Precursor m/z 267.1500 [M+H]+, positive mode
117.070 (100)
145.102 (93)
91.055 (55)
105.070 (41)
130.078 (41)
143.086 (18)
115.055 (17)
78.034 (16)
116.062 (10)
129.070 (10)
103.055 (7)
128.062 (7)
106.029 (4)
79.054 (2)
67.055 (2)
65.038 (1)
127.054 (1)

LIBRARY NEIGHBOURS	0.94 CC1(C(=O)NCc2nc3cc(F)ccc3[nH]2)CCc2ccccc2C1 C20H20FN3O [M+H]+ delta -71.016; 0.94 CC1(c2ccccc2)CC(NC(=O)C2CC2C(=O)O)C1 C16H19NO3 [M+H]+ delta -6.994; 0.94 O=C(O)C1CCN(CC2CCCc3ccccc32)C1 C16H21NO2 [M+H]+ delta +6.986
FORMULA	C17H18N2O
DIAGNOSTIC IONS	91.055 = benzyl/tropylium
SMILES	O=C(NCC1CCCc2ccccc21)c1ccccn1
INSTRUMENT	Bruker timsTOF Pro 2
COLLISION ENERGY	40 eV
CCS	163.5
